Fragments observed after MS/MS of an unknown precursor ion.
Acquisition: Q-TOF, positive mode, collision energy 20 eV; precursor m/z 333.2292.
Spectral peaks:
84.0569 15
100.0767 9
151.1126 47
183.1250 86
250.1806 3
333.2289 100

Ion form [M+H]+; neutral M computed as 333.2292 - 1.0073 = 332.2219.
14 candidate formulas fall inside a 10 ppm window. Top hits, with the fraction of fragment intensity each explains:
C15H29FN4O3 -1.3 ppm, 98%
C18H28N4O2 +2.1 ppm, 100%
C11H25FN10O +6.7 ppm, 100%
Fragment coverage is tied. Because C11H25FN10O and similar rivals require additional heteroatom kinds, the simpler C18H28N4O2 is chosen (+2.1 ppm; RDBE 7).
Diagnostic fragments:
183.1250 C8H15N4O+, loss of C10H14O
151.1126 C10H15O+, loss of C8H14N4O
100.0767 C5H10NO+, loss of C13H19N3O
84.0569 C3H6N3+, loss of C15H23NO2
Interpreted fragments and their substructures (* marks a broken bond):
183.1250 *N1CC(OC)CC1c1nncn1C
151.1126 *C(=O)C=C1CCC(C)(C)CC1
100.0767 *C1CC(OC)CN1*
84.0569 *c1nncn1C
Spectrum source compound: COC1CC(c2nncn2C)N(C(=O)C=C2CCC(C)(C)CC2)C1, C18H28N4O2.
